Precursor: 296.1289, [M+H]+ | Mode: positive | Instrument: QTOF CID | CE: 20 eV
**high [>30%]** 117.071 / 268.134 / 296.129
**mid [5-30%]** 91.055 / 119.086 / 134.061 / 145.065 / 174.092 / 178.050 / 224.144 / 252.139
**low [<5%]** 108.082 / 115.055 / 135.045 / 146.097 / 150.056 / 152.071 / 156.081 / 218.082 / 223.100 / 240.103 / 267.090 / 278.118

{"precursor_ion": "C18H18NO3+", "fragments": "268.134 C17H18NO2+, 178.050 C9H8NO3+, 174.092 C11H12NO+, 117.071 C9H9+, 91.055 C7H7+", "formula": "C18H17NO3", "rdbe": "11", "smiles": "Cc1cc(NC(=O)C2(c3ccccc3)CC2)ccc1C(=O)O"}
